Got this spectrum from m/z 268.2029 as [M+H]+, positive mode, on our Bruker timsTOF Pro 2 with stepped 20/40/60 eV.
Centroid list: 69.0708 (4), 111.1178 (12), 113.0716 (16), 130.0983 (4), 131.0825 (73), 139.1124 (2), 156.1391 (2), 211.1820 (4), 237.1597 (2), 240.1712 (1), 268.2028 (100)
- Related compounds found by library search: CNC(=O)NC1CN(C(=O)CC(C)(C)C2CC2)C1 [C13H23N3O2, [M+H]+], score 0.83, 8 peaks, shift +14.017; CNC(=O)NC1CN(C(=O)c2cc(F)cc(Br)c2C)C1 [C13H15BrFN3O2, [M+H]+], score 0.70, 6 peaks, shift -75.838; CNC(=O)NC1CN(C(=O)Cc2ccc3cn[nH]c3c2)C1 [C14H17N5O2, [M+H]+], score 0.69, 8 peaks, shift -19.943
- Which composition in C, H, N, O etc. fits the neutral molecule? C14H25N3O2
- Molecular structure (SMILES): CNC(=O)NC1CN(C(=O)C2(CC(C)C)CCC2)C1
